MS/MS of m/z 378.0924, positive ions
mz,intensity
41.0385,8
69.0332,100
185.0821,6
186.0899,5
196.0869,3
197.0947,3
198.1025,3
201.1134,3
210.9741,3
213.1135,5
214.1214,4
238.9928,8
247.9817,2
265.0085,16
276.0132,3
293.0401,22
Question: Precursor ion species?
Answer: [M+H]+
Question: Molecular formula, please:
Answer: C16H20BrN5O
Question: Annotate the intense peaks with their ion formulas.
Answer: 293.0401 C12H14BrN4+; 265.0085 C10H10BrN4+; 238.9928 C8H8BrN4+; 213.1135 C12H13N4+; 186.0899 C10H10N4+; 185.0821 C10H9N4+; 69.0332 C4H5O+; 41.0385 C3H5+
Question: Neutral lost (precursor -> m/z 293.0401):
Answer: C4H7NO
Question: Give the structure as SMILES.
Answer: NC1CCCN(c2c(Br)cnc3[nH]cc(NC(=O)C4CC4)c23)C1
Question: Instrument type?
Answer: Orbitrap ID-X
Question: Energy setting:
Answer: NCE 60%
